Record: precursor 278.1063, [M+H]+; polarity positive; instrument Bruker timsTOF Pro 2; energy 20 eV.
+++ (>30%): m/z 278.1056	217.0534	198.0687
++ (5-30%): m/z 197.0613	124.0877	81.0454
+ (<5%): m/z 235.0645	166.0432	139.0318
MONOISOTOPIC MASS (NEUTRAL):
277.0982
Composition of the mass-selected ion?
C14H17ClN3O+
Fragmentation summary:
217.0534 C12H10ClN2+, 198.0687 C10H13ClNO+, 124.0877 C6H10N3+
Q: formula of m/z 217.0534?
C12H10ClN2+
What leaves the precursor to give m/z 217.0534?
C2H7NO
Elemental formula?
C14H16ClN3O
What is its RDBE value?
8
Which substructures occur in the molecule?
tertiary amine, benzene ring, morpholine, pyrazole, aryl chloride
Predicted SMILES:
Clc1ccc(C2CN(Cc3ccn[nH]3)CCO2)cc1
